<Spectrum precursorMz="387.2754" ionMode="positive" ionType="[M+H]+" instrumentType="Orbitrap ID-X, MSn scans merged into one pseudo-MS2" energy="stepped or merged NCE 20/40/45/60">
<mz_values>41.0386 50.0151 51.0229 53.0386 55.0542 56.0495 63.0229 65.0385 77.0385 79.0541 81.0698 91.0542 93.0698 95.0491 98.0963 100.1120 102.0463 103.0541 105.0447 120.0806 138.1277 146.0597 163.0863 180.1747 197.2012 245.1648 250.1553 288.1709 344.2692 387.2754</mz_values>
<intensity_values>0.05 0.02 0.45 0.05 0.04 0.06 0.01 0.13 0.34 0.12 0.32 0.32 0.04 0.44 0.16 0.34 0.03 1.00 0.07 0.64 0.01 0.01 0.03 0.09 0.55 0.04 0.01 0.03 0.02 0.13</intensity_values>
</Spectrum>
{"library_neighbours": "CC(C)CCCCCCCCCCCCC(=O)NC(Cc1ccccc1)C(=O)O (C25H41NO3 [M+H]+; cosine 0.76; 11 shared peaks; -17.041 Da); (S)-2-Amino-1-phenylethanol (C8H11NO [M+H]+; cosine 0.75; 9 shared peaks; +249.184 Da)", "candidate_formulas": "C22H34N4O2 (-0.1 ppm), C22H42OS2 (+1.1 ppm), C19H35FN4O3 (-3.1 ppm); 16 CHNOPSFCl formulas within 5 ppm", "formula": "C22H34N4O2", "fragments": "197.2012 C12H25N2+, 120.0806 C8H10N+, 103.0541 C8H7+", "smiles": "C1CC(N2CCC(C)CC2)CCC1NC(=O)C(Cc1ccccc1)NC(N)=O"}
